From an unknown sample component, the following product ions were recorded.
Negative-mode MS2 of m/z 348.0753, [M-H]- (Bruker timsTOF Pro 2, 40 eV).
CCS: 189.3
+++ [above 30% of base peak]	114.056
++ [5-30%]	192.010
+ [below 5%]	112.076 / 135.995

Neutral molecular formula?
C16H16ClN3O4
Anyone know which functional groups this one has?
carboxylic acid, amide, benzene ring, pyrrolidine, aryl chloride
Give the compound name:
1-{3-[3-(4-chlorophenyl)-1,2,4-oxadiazol-5-yl]propanoyl}pyrrolidine-2-carboxylic acid
SMILES:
O=C(O)C1CCCN1C(=O)CCc1nc(-c2ccc(Cl)cc2)no1
